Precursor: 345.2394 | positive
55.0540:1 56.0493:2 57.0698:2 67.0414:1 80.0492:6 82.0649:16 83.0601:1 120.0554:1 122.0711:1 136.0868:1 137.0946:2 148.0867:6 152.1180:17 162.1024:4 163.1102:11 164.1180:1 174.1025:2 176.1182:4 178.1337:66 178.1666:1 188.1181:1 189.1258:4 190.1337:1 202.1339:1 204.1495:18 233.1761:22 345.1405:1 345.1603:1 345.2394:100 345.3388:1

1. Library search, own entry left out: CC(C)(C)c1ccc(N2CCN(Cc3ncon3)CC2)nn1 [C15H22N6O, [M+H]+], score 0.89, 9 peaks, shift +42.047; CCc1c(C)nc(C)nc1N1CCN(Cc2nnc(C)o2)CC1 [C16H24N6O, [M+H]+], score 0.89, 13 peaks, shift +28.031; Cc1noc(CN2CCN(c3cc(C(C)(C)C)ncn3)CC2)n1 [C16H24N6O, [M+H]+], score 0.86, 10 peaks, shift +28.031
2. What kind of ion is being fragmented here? [M+H]+
3. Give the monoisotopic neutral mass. 344.2325
4. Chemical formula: C18H28N6O
5. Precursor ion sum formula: C18H29N6O+
6. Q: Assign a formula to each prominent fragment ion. 233.1761 C13H21N4+, 204.1495 C12H18N3+, 178.1337 C10H16N3+, 163.1102 C9H13N3+, 152.1180 C8H14N3+, 148.0867 C8H10N3+, 82.0649 C5H8N+, 80.0492 C5H6N+
7. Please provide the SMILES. CC(C)c1noc(CN2CCN(c3ccc(C(C)(C)C)nn3)CC2)n1
8. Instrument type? Orbitrap ID-X, MSn scans merged into one pseudo-MS2
9. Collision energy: merged NCE 20/40/45/60
